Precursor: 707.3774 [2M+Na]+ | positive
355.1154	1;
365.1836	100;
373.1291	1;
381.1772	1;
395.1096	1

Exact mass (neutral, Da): 342.1943. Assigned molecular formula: C20H26N2O3. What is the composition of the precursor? C40H52N4NaO6+. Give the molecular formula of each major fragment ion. 365.1836 C20H26N2NaO3+. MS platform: Bruker timsTOF Pro 2. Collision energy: 40 eV. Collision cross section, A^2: 255.9.
